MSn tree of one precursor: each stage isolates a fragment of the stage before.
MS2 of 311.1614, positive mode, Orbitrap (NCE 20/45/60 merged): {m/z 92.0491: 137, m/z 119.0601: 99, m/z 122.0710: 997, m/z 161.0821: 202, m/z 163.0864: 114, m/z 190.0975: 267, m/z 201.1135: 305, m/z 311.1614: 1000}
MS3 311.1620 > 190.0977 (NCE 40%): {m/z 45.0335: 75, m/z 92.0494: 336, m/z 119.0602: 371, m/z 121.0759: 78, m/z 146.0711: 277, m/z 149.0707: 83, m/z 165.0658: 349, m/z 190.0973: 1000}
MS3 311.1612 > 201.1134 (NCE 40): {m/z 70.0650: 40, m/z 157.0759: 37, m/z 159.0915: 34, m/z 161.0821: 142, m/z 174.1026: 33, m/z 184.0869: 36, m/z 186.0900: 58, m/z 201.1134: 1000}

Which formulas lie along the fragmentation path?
C16H19N6O+ -(C6H7N3)-> C10H12N3O+
C16H19N6O+ -(C5H6N2O)-> C11H13N4+
In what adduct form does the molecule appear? [M+H]+. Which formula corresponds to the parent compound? C16H18N6O. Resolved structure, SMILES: O=C(c1cc2c(nn1)CCC2)N1CCN(c2ncccn2)CC1.
